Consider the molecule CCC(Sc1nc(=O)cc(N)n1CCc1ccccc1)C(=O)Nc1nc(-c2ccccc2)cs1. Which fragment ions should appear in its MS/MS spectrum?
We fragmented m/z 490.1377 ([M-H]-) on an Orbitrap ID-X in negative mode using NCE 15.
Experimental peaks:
+++, > 30 %	277.0474
++, 5–30 %	210.0340 / 244.0549 / 314.0971 / 386.0758 / 388.1248
+, ≤ 5 %	65.9981 / 191.9942 / 275.0327 / 284.0611 / 490.1396
